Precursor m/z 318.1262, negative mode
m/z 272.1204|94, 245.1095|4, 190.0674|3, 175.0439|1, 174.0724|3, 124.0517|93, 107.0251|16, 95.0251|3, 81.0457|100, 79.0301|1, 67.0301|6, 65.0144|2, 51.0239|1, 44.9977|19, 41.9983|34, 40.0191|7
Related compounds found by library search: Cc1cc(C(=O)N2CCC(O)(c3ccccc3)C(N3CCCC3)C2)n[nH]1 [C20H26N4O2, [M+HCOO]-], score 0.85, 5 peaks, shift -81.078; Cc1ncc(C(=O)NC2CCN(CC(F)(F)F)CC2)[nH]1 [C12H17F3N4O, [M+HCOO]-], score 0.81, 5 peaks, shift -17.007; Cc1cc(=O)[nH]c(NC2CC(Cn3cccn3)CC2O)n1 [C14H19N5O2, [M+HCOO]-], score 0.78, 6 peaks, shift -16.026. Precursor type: [M+HCOO]-. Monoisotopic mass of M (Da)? 273.1277. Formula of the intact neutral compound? C15H16FN3O. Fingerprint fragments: 41.9983 = cyanate. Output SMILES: CC1(c2ccc(F)cc2)CC1NC(=O)Cc1ccn[nH]1. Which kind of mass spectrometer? Orbitrap ID-X, MSn scans merged into one pseudo-MS2. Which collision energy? NCE 15/20/40/60 merged.
